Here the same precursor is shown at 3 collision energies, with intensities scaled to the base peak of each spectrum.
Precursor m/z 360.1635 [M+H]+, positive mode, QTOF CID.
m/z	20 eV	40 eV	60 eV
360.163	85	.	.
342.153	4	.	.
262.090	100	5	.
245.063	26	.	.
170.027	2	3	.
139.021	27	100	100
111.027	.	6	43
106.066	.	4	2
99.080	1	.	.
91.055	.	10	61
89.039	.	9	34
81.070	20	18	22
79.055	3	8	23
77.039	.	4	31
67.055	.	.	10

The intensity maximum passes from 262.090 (C14H16NO2S+) at low energy to 139.021 (C7H7OS+) at high energy.
FORMULA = C20H25NO3S
SMILES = Cc1ccc(S(=O)(=O)c2ccc(CNC3CC(O)C3(C)C)cc2)cc1
